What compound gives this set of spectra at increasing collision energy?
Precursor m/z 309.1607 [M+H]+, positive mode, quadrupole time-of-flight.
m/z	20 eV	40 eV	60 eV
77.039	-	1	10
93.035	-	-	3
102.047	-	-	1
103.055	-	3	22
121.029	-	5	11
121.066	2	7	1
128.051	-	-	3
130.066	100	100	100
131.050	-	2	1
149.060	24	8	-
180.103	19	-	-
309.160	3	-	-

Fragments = 180.103 C10H14NO2+, 149.060 C9H9O2+, 130.066 C9H8N+, 121.029 C7H5O2+, 103.055 C8H7+
Formula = C19H20N2O2
Smiles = CCOc1ccccc1C(=O)N(C)Cc1cccc2[nH]ccc12
